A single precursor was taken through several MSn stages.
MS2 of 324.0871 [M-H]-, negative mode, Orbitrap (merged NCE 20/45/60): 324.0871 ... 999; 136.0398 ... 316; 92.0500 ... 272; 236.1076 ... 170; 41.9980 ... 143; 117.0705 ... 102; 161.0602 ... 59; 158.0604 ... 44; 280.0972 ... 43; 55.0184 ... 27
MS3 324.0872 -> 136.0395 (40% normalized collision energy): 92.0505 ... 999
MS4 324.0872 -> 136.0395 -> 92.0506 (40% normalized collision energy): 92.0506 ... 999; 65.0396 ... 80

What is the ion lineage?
C18H14NO5- -(C11H8O3)-> C7H6NO2- -(CO2)-> C6H6N-
formula	C18H15NO5
smiles	O=C1OC(C)(C(=O)Nc2ccccc2C(=O)O)Cc2ccccc21
